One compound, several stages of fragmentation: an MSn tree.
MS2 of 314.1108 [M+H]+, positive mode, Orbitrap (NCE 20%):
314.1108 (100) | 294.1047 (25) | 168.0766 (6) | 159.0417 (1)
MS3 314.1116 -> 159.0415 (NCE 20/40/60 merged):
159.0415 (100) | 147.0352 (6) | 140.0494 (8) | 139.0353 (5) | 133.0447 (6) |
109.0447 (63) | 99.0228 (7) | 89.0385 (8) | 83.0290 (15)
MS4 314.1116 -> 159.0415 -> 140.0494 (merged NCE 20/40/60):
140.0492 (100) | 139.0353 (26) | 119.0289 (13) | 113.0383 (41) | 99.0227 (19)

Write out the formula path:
C14H15F3N3O2+ -(C6H9N3O2)-> C8H6F3+
1. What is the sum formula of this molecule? C14H14F3N3O2
2. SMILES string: c1(=O)cc(NCc2cccc(C(F)(F)F)c2)n(C)c(=O)n1C
